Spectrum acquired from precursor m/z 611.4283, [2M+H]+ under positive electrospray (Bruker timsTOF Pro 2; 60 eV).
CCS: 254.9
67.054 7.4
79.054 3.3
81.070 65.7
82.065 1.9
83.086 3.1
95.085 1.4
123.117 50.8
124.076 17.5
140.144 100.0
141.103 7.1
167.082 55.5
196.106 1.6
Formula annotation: C17H27N3O2. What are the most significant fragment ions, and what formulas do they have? 167.082 C8H11N2O2+, 140.144 C9H18N+, 81.070 C6H9+. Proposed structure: Cc1noc(C)c1CCNC(=O)NC1CC1C1CCCCC1.
